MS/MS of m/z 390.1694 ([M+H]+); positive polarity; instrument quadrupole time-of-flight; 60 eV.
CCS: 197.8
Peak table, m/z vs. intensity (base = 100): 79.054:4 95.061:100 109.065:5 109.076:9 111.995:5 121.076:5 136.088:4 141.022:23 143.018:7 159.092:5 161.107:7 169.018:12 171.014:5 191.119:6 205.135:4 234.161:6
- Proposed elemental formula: C19H24ClN5O2
- Identify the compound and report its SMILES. Cn1cc(C2CN(CC(=O)Nc3ccc(Cl)cn3)CC23CCOCC3)cn1
